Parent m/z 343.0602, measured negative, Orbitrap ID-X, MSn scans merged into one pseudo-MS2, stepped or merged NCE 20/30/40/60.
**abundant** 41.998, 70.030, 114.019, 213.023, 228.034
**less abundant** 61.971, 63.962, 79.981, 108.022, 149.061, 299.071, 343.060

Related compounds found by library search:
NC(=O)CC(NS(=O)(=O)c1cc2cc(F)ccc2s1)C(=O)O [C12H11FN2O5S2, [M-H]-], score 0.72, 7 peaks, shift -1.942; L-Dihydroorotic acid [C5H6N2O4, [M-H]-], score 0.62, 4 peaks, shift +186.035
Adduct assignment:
[M-H]-
Which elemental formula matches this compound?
C13H16N2O7S
Hydrogen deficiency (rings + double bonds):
7
Structure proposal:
NC(=O)CC(NS(=O)(=O)c1ccc2c(c1)OCCCO2)C(=O)O
